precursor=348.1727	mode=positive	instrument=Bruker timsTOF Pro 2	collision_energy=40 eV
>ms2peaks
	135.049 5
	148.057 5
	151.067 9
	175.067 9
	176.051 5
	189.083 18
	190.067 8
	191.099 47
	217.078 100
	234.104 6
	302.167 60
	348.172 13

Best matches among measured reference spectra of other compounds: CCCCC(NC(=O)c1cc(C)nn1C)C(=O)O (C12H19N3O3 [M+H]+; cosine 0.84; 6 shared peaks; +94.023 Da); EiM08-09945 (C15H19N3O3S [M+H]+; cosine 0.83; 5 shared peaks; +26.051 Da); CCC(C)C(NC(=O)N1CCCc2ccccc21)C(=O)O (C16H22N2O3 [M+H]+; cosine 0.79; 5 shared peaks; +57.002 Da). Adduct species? [M+H]+. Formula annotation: C18H22FN3O3. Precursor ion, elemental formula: C18H23FN3O3+. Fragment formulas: 302.167 C17H21FN3O+; 217.078 C12H10FN2O+; 191.099 C11H12FN2+; 189.083 C11H10FN2+; 175.067 C10H8FN2+. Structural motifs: carboxylic acid; amide; benzene ring; pyrazole; aryl fluoride. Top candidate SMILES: Cc1nn(-c2ccc(F)cc2)c(C)c1C(=O)NC(CC(C)C)C(=O)O.
